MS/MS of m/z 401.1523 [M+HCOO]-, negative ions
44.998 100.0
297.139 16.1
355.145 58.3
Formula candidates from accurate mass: C20H21FN2O3 (+1.3 ppm), C10H19F3N8O3 (+2.5 ppm), C15H25ClN6S (-2.5 ppm), C14H22FN6O2P (+4.2 ppm), C15H21F5N2O2 (+5.0 ppm); 34 CHNOPSFCl formulas within 5 ppm. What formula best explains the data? C20H21FN2O3. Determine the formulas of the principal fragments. 355.145 C20H20FN2O3-. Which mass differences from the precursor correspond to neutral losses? CH2O2 (formic acid from the adduct) to 355.145. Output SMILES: C(=O)(COc1ccccc1)NCC1CC(=O)N(Cc2ccc(F)cc2)C1. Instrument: Orbitrap ID-X. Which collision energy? 20% (normalized).
